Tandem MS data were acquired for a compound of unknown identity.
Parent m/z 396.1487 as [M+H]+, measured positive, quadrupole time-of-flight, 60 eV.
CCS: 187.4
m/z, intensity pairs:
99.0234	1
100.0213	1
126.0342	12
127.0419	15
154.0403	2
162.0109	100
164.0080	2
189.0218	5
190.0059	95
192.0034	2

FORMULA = C22H22ClN3O2
SMILES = c1(N2CCN(C(=O)c3ccc(Cl)c4cccnc34)CC2)ccccc1OCC
